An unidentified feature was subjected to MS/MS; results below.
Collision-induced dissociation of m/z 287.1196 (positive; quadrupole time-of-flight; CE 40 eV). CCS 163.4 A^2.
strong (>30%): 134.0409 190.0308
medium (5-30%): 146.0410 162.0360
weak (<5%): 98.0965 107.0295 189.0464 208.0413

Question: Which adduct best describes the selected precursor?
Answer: [M+H]+
Question: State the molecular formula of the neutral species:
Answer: C16H15FN2O2
Question: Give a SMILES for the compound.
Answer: O=C(c1cc2cc(F)ccc2nc1O)N1CC2CCC2C1
Question: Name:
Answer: 3-[(1R,5S)-3-azabicyclo[3.2.0]heptane-3-carbonyl]-6-fluoroquinolin-2-ol
